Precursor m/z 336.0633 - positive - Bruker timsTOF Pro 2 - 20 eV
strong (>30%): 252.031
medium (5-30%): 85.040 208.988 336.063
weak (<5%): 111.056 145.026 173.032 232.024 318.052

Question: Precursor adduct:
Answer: [M+H]+
Question: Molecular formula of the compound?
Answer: C12H12F3N3O3S
Question: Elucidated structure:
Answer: Cc1noc(C(C)NS(=O)(=O)c2cccc(C(F)(F)F)c2)n1
